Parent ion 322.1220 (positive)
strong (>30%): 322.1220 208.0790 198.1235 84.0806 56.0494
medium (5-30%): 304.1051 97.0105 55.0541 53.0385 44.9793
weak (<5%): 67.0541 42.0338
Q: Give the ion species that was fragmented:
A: [M+H]+
Q: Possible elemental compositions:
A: C15H19N3O3S (0.0 ppm), C10H20ClN7OS (+2.7 ppm), C9H20N7O2PS (+3.2 ppm), C8H22ClFN5O3P (+4.5 ppm); 26 CHNOPSFCl formulas within 5 ppm
Q: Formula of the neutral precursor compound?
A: C15H19N3O3S
Q: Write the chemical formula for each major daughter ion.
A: 198.1235 C9H16N3O2+, 84.0806 C5H10N+, 56.0494 C3H6N+
Q: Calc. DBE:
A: 8
Q: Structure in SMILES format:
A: Cc1noc(COC2CCCN(C(=O)Cc3ccsc3)C2)n1
Q: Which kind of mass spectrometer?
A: Orbitrap ID-X, MSn scans merged into one pseudo-MS2
Q: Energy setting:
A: stepped or merged NCE 20/30/40/60
